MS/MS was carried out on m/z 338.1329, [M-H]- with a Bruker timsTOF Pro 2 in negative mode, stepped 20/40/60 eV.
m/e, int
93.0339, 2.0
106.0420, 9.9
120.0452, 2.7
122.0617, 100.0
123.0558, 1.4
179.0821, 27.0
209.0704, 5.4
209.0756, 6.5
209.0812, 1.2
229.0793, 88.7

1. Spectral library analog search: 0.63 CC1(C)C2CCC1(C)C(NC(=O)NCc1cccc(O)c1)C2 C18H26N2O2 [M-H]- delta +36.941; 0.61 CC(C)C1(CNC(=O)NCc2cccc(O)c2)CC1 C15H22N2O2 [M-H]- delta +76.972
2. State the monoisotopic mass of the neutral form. 339.1394
3. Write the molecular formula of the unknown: C16H19F2N3O3
4. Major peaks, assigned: 229.0793 C10H11F2N2O2-, 179.0821 C9H11N2O2-, 122.0617 C7H8NO-
5. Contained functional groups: urea; benzene ring
6. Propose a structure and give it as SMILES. Cc1noc(C)c1CN(C)C(=O)NCc1cccc(OC(F)F)c1
